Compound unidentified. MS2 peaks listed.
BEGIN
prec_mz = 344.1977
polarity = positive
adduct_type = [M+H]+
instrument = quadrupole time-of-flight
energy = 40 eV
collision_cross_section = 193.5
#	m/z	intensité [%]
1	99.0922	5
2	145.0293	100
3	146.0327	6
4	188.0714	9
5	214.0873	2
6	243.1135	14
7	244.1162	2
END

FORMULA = C19H25N3O3
GROUPS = amide; tertiary amine; benzene ring; piperazine; furan
SMILES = CCC(C)NC(=O)CN1CCN(C(=O)c2coc3ccccc23)CC1
NAME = 2-[4-(1-benzofuran-3-carbonyl)piperazin-1-yl]-N-(butan-2-yl)acetamide
